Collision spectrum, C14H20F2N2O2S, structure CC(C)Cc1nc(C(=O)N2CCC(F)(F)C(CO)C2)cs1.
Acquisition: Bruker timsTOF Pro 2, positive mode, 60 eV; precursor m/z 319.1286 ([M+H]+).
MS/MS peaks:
<pre>
65.0387[11]
77.0386[5]
79.0541[9]
82.0651[18]
83.9902[17]
84.9744[27]
96.0811[4]
97.0110[4]
98.0060[8]
99.0267[46]
106.0655[7]
108.0808[4]
124.0222[5]
124.9938[4]
125.0297[5]
126.0015[6]
140.0533[34]
150.0379[15]
168.0484[100]
170.0441[5]
</pre>
